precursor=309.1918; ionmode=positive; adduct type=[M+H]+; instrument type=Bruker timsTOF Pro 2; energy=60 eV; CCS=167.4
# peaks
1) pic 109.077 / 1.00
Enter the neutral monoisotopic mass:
308.1848
What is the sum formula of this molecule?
C15H24N4O3
What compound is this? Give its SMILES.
COC1CCCCN(CC(=O)NCc2cnn(C)c2C)C1=O
